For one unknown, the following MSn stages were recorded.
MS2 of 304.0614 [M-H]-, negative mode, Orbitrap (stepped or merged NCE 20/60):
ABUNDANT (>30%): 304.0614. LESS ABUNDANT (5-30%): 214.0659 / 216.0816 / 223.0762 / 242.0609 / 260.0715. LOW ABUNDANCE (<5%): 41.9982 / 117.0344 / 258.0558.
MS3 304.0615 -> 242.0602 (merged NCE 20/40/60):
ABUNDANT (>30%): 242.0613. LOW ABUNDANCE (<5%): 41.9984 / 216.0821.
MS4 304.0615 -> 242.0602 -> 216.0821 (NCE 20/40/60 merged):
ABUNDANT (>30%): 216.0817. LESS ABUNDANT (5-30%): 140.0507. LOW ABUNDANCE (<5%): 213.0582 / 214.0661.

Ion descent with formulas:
C18H10NO4- -(CH2O3)-> C17H8NO-
Formula: C18H11NO4. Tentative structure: O=C1NC(=O)c2c(O)c(-c3ccccc3)c(O)c3cccc1c23.
